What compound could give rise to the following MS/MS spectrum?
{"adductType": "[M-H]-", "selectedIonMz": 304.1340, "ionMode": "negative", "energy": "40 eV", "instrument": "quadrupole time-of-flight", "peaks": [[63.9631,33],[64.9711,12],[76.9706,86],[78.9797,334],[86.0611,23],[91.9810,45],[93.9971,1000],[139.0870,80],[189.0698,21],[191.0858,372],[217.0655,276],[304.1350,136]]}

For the [M-H]- case the neutral comes to 304.1340 + 1.0073 = 305.1413 Da.
Only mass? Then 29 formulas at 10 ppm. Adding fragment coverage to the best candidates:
C10H17F2N7O2 +0.3 ppm, 78%
C12H23N3O4S +1.1 ppm, 85%
C11H21FN5O2P -1.4 ppm, 80%
C13H24NO5P +6.8 ppm, 76%
C10H22F3N3O2S +9.2 ppm, 70%
In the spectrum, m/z 76.9706 is attributed to CHO2S- from C12H23N3O4S, which C11H21FN5O2P cannot reproduce.
Going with C12H23N3O4S here - most fragments fit it, +1.1 ppm off, RDBE 3.
Peak-by-peak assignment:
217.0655 C8H13N2O3S-, loss of morpholine (C4H9NO)
191.0858 C7H15N2O2S-, loss of C5H7NO2
139.0870 C7H11N2O-, loss of C5H11NO3S
93.9971 CH4NO2S-, loss of C11H18N2O2
91.9810 CH2NO2S-, loss of C11H20N2O2
76.9706 CHO2S-, loss of C11H21N3O2
63.9631 O2S-, loss of C12H22N3O2
Fragment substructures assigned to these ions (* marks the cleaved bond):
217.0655 *C(=O)N1CCCCC1CNS(C)(=O)=O
191.0858 *N1CCCCC1CNS(C)(=O)=O
139.0870 *NCC1CCCCN1C(*)=O
93.9971 *NS(C)(=O)=O
Assigned: N-{[1-(morpholine-4-carbonyl)piperidin-2-yl]methyl}methanesulfonamide / C12H23N3O4S / N1(C(=O)N2CCOCC2)CCCCC1CNS(C)(=O)=O
